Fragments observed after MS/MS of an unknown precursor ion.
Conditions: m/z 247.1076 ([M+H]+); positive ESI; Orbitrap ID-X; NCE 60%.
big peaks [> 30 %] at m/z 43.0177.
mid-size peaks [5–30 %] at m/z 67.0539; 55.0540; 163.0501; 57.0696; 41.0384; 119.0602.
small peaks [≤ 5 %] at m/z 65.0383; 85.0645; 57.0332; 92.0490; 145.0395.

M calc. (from [M+H]+): 247.1076 - 1.0073 = 246.1003 Da
A 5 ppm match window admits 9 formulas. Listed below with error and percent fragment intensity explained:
C13H14N2O3 -0.5 ppm, 100%
C8H15ClN6O +3.0 ppm, 95%
C7H15N6O2P +3.7 ppm, 100%
Result: C13H14N2O3 (-0.5 ppm, RDBE 8). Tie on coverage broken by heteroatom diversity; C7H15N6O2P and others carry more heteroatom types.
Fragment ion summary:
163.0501 C8H7N2O2+, loss of C5H8O
119.0602 C7H7N2+, loss of C6H8O3
67.0539 C5H7+, loss of C8H8N2O3
57.0696 C4H9+, loss of C9H6N2O3; butyl cation
55.0540 C4H7+, loss of C9H8N2O3
43.0177 C2H3O+, loss of C11H12N2O2
41.0384 C3H5+, loss of C10H10N2O3
Which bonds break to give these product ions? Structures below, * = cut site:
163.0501 *n1cnc2cc(C(=O)O)ccc21
119.0602 *c1ccc2c(c1)ncn2*
In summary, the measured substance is O=C(O)c1ccc2c(c1)ncn2CC1CCCO1, of composition C13H14N2O3.
Chiral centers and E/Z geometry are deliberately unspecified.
